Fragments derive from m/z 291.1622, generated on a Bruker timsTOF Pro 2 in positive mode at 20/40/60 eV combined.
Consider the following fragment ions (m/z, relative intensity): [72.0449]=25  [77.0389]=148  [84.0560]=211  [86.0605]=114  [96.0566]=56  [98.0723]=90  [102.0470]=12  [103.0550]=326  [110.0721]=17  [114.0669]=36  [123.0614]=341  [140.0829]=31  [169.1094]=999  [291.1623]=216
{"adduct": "[M+H]+", "neutral_mass": "290.1543", "formula": "C15H19FN4O", "smiles": "CC(c1ccccc1F)N1CCOC(c2nncn2C)C1", "name": "4-[1-(2-fluorophenyl)ethyl]-2-(4-methyl-4H-1,2,4-triazol-3-yl)morpholine"}
